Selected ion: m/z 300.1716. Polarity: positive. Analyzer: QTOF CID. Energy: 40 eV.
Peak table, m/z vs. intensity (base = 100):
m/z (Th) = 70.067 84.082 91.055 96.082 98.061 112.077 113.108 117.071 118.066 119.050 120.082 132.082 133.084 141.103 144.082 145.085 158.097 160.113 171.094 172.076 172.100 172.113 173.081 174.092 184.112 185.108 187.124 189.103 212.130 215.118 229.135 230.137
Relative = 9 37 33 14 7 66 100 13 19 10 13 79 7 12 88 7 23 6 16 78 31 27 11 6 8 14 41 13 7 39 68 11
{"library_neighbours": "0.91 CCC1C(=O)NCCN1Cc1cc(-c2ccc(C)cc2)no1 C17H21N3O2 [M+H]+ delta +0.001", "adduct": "[M+H]+", "neutral_mass": "299.1634", "formula": "C17H21N3O2", "name": "3,3-dimethyl-4-{[3-(4-methylphenyl)-1,2-oxazol-5-yl]methyl}piperazin-2-one", "smiles": "Cc1ccc(-c2cc(CN3CCNC(=O)C3(C)C)on2)cc1"}
